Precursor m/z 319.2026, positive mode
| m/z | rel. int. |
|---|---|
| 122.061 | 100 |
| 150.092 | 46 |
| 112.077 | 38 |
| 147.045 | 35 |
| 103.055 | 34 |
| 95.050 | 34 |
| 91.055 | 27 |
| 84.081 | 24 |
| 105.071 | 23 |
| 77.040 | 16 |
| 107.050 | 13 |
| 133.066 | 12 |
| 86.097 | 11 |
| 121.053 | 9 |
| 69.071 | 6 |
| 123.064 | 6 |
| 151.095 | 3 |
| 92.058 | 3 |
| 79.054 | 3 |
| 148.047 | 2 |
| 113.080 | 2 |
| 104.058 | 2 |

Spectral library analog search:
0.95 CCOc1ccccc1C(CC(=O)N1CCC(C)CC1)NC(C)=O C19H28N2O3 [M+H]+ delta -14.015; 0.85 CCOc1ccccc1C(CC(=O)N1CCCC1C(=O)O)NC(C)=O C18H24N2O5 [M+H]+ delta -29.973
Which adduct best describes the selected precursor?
[M+H]+
Formula:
C18H26N2O3
Which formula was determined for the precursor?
C18H27N2O3+
Identify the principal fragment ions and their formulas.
150.092 C9H12NO+; 147.045 C9H7O2+; 112.077 C6H10NO+; 103.055 C8H7+; 95.050 C6H7O+
Best-matching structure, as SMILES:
CCOc1ccccc1C(CC(=O)N1CCCCC1)NC(C)=O
MS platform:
Bruker timsTOF Pro 2
Collision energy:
60 eV
CCS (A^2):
176.2
